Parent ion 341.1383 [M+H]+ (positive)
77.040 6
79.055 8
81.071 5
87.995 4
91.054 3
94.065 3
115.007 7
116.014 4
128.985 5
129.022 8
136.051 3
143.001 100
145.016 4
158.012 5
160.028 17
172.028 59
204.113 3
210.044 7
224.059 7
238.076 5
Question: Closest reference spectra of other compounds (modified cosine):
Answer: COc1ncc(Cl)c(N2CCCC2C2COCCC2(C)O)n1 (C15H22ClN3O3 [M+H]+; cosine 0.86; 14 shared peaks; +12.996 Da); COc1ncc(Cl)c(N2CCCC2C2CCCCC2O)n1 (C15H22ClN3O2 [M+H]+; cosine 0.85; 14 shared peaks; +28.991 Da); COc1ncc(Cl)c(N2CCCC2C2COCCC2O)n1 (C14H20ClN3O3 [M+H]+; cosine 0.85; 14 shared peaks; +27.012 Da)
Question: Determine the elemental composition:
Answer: C15H21ClN4O3
Question: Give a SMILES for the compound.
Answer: CCNC(=O)C12CCOCC1CN(c1nc(OC)ncc1Cl)C2
Question: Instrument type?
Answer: Bruker timsTOF Pro 2
Question: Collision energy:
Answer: 60 eV
Question: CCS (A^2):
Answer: 179.4
